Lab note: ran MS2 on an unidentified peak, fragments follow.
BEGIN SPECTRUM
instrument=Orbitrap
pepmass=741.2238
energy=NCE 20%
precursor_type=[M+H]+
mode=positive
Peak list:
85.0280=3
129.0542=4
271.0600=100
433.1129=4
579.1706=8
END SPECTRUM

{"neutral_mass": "740.2164", "precursor_ion": "C33H41O19+", "fragments": "579.1706 C27H31O14+, 433.1129 C21H21O10+, 271.0600 C15H11O5+, 129.0542 C6H9O3+, 85.0280 C4H5O2+", "neutral_losses": "C6H10O5 (an anhydrohexose) to 579.1706", "formula": "C33H40O19", "rdbe": "14", "class": "Flavonoids", "groups": "phenol; alcohol; glycoside; benzene ring", "smiles": "CC1OC(OC2C(Oc3cc(O)c4c(=O)cc(-c5ccc(O)cc5)oc4c3)OC(COC3OC(CO)C(O)C(O)C3O)C(O)C2O)C(O)C(O)C1O", "name": "Apigenin-7-O-(2G-rhamnosyl)gentiobioside"}
